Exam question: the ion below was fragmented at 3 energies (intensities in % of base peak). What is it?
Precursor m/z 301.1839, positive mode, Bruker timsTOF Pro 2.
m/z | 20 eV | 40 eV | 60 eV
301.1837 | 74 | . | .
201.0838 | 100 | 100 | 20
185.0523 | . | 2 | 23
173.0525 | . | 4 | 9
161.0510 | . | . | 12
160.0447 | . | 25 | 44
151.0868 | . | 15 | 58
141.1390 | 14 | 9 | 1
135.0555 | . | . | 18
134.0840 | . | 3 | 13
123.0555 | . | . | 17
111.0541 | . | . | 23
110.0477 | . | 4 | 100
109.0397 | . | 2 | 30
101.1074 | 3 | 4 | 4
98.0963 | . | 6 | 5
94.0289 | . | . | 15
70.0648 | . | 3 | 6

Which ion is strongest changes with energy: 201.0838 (C9H11F2N2O+) at the low end, 110.0477 (C5H6N2O+) at the high end.
ADDUCT	[M+H]+
FRAGMENTS	201.0838 C9H11F2N2O+; 185.0523 C8H7F2N2O+; 160.0447 C6H6F2N2O+; 151.0868 C8H11N2O+; 141.1390 C8H17N2+; 135.0555 C7H7N2O+; 134.0840 C8H10N2+; 123.0555 C6H7N2O+
FORMULA	C14H22F2N4O
SMILES	CC(CNc1ccc(OC(F)F)cn1)N1CCN(C)CC1
